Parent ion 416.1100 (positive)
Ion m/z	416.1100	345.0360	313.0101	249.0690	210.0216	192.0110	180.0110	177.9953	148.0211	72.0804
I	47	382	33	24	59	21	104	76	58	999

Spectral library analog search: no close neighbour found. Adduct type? [M+H]+. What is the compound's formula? C20H21N3O3S2. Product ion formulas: 345.0360 C16H13N2O3S2+, 313.0101 C15H9N2O2S2+, 210.0216 C9H8NO3S+, 180.0110 C8H6NO2S+, 177.9953 C8H4NO2S+, 148.0211 C8H6NS+, 72.0804 C4H10N+. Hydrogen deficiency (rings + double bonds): 12. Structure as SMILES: COC(=O)c1c(NC(=O)c2nc3ccccc3s2)sc2c1CCN(C(C)C)C2. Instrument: Orbitrap ID-X. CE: merged NCE 20/30/60.
